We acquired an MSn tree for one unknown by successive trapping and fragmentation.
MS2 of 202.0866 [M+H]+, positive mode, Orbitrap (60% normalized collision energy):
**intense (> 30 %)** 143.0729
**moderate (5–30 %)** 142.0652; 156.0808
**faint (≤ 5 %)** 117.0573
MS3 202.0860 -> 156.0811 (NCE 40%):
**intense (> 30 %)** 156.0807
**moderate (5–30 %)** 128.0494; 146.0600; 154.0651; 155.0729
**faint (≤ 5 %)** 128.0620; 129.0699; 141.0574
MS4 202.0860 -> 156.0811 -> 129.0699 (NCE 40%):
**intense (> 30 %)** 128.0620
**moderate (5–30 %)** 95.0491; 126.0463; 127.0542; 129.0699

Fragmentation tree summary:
C12H12NO2+ -(CH2O2)-> C11H10N+ -(CHN)-> C10H9+
Molecular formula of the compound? C12H11NO2
Name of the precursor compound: 3-(quinolin-7-yl)propanoic acid
What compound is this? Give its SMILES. O=C(O)CCc1ccc2cccnc2c1
